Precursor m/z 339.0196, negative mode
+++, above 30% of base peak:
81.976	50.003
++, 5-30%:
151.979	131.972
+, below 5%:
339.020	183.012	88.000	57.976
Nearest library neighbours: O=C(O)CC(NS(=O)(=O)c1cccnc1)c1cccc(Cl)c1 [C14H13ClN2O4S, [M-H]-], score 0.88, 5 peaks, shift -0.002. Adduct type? [M-H]-. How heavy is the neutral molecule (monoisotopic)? 340.0276. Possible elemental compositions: C16H14Cl2O4 (-0.1 ppm), C11H11ClF2N2O6 (-1.5 ppm), C10H11F3N4O2S2 (-2.0 ppm), C17H15Cl2FS (+3.9 ppm); 66 CHNOPSFCl formulas within 5 ppm. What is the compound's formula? C10H11F3N4O2S2. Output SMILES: Cc1cnn(C)c1S(=O)(=O)NCc1nc(C(F)(F)F)cs1. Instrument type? Orbitrap ID-X, MSn scans merged into one pseudo-MS2. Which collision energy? merged NCE 20/30/40/45/60.
